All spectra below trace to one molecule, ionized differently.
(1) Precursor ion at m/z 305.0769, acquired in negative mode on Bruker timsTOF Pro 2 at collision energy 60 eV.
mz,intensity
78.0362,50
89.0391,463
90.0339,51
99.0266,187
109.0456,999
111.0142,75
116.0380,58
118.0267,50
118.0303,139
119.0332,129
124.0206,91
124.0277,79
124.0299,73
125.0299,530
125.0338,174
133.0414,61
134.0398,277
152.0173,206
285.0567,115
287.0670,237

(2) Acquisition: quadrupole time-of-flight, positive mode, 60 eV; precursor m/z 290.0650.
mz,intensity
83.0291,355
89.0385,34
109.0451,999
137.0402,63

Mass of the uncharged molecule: 306.0842 from 305.0769 as [M-H]-, 306.0843 from 290.0650 as [M+H-NH3]+.
Q: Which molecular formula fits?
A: C15H15FN2O2S
Q: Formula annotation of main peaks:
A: from the [M-H]- precursor, 287.0670 C15H12FN2OS-, 134.0398 C8H5FN-, 125.0299 C6H7NS-, 109.0456 C7H6F-, 89.0391 C7H5-
Q: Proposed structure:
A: N(C(=O)c1cc(F)ccc1C)c1sc(C)c(C)c1C(N)=O
Q: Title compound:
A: 2-(5-fluoro-2-methylbenzamido)-4,5-dimethylthiophene-3-carboxamide
